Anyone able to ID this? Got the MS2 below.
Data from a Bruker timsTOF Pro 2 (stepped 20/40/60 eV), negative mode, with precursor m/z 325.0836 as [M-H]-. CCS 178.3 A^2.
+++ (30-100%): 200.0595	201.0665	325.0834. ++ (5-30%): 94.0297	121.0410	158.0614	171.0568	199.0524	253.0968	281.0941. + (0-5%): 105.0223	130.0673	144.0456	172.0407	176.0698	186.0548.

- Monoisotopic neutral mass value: 326.0903
- Deduce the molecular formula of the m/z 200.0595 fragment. C11H8N2O2-
- Which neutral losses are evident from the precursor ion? CO2 (carbon dioxide) to 281.0941
- Formula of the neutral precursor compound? C17H14N2O5
- Propose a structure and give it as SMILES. O=C(O)c1cccc(C(=O)N(Cc2ccco2)Cc2ccco2)n1
- Name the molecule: 6-{bis[(furan-2-yl)methyl]carbamoyl}pyridine-2-carboxylic acid
